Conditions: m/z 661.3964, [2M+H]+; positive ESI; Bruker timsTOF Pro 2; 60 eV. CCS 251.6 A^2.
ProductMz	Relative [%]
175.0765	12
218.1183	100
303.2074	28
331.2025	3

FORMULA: C19H26N2O3
SMILES: C1(CC(C)C)C(=O)NCCN1C(=O)c1cccc(C2CCOC2)c1
